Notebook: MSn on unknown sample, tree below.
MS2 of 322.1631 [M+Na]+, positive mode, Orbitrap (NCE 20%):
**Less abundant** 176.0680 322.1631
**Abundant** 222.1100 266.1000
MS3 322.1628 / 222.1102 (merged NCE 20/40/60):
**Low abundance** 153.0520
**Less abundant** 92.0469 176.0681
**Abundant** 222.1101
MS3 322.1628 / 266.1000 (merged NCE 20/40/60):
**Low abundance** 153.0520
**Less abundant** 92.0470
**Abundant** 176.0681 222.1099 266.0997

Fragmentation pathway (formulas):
C15H25NNaO5+, minus C5H8O2 gives C10H17NNaO3+
C15H25NNaO5+, minus C4H8 gives C11H17NNaO5+
What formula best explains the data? C15H25NO5
Propose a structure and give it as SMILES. C(C)OC(=O)C(C)C(=O)C1CCCN1C(=O)OC(C)(C)C
